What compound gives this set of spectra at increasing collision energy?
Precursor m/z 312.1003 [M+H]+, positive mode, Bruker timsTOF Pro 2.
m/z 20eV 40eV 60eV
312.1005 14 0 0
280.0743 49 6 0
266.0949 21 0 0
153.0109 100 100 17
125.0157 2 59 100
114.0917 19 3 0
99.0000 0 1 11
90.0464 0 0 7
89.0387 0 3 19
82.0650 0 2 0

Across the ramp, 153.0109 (C8H6ClO+) is the base peak at the low end and 125.0157 (C7H6Cl+) at the high end.
Formula: C15H18ClNO4
Smiles: COCC1(C(=O)O)CCCN1C(=O)c1cccc(Cl)c1C
